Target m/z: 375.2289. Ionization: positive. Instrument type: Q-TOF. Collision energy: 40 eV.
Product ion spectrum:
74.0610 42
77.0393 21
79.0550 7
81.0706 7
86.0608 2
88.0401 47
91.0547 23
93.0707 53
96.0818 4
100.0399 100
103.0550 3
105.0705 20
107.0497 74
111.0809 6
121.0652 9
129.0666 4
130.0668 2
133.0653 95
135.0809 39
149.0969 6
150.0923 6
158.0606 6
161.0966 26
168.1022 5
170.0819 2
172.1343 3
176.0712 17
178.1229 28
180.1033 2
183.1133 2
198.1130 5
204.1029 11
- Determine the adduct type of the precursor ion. [M+H]+
- Which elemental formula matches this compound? C21H30N2O4
- In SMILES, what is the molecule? CCOc1ccc(C2CC2NC(=O)N2CCOC3(CCOCC3)CC2)cc1
